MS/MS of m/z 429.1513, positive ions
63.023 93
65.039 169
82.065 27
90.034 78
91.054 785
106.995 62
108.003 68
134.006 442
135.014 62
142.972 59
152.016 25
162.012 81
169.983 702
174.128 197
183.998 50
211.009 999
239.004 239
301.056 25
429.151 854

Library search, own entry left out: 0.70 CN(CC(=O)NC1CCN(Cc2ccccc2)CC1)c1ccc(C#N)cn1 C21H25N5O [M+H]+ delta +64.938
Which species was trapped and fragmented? [M+H]+
Possible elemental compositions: C22H25ClN4OS (+0.6 ppm), C19H23ClF2N4O3 (+3.2 ppm), C17H33O6PS2 (-3.7 ppm); 111 CHNOPSFCl formulas within 5 ppm
Give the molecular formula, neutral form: C22H25ClN4OS
MS2 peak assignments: 239.004 C10H8ClN2OS+, 211.009 C9H8ClN2S+, 169.983 C7H5ClNS+, 134.006 C7H4NS+, 91.054 C7H7+
Which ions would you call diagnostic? 91.054 = benzyl/tropylium
Can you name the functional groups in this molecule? amide; tertiary amine; benzene ring; piperidine; thiazole; aryl chloride
Best-matching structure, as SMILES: CN(CC(=O)NC1CCN(Cc2ccccc2)CC1)c1nc2c(Cl)cccc2s1
Which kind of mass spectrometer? Orbitrap ID-X, MSn scans merged into one pseudo-MS2
Which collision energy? stepped or merged NCE 20/40/45/60
